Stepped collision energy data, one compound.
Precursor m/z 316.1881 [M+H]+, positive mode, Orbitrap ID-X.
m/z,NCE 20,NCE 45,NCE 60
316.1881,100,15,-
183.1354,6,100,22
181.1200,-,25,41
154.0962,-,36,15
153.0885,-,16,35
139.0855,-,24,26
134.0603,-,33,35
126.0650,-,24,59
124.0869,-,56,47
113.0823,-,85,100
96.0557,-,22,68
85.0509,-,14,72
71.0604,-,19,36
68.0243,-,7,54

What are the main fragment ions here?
183.1354 C7H15N6+, 181.1200 C7H13N6+, 154.0962 C5H10N6+, 153.0885 C5H9N6+, 139.0855 C5H9N5+, 134.0603 C8H8NO+
So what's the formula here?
C15H21N7O
Assigned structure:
CCNc1nc(NCC)nc(NN=Cc2ccc(OC)cc2)n1
